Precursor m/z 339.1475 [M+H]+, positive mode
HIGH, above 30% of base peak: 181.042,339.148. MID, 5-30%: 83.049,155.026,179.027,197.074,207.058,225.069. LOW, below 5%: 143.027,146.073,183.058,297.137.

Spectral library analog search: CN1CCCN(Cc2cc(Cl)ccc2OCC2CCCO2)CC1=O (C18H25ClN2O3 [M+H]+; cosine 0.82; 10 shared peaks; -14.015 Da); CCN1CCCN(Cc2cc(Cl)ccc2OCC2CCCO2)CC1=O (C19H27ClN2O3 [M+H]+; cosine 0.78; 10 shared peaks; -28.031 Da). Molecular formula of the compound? C17H23ClN2O3. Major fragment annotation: 297.137 C15H22ClN2O2+; 225.069 C12H14ClO2+; 207.058 C12H12ClO+; 197.074 C11H14ClO+; 181.042 C10H10ClO+; 179.027 C10H8ClO+; 155.026 C8H8ClO+; 83.049 C5H7O+. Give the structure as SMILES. O=C1CCN(Cc2cc(Cl)ccc2OCC2CCCO2)CCN1. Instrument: Bruker timsTOF Pro 2. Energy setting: 20 eV. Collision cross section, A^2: 178.1.
